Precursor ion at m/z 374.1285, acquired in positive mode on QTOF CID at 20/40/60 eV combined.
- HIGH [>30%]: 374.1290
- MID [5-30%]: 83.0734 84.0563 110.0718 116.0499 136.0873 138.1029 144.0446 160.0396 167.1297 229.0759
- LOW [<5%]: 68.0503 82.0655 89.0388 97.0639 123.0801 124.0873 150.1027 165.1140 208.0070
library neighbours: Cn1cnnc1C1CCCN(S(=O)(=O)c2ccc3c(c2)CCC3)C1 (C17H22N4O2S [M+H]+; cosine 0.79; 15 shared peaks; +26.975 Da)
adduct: [M+H]+
neutral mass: 373.1209
candidate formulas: C15H13F2N9O (+0.3 ppm), C17H19N5O3S (+1.0 ppm), C11H21F2N5O5S (-5.2 ppm), C10H19F3N7O3P (-7.2 ppm), C14H23N5O3S2 (-8.1 ppm); 103 CHNOPSFCl formulas within 10 ppm
formula: C17H19N5O3S
fragments: 167.1297 C8H15N4+, 144.0446 C9H6NO+, 138.1029 C7H12N3+, 116.0499 C8H6N+, 110.0718 C5H8N3+
rdbe: 11
smiles: Cn1cnnc1C1CCCN(S(=O)(=O)c2ccc3[nH]c(=O)ccc3c2)C1
